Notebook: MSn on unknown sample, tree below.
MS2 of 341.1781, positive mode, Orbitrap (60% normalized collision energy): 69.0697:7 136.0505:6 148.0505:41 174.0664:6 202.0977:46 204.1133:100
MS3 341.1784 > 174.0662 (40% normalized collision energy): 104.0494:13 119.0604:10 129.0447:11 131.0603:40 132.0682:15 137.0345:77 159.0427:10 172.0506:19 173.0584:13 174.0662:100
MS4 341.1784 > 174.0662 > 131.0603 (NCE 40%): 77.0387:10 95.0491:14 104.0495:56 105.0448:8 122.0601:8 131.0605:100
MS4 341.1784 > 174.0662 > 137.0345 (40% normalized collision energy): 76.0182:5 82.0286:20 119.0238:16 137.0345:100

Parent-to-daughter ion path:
C16H23F2N4O2+ -(C7H15F2NO)-> C9H8N3O+ -(CHNO)-> C8H7N2+
ADDUCT	[M+H]+
FORMULA	C16H22F2N4O2
SMILES	c1(N2CCCCC2)ccc(NC(=O)N2CCOCC(F)(F)C2)cn1
